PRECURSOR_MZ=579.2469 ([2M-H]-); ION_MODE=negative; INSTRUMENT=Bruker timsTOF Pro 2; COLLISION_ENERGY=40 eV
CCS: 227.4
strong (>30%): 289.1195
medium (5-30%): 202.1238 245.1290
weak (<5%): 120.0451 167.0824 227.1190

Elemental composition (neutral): C15H18N2O4. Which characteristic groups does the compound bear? carboxylic acid, amide, benzene ring, piperidine. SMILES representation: NC(=O)CC1CCCCN1C(=O)c1ccc(C(=O)O)cc1. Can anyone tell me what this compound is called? 4-[2-(carbamoylmethyl)piperidine-1-carbonyl]benzoic acid.
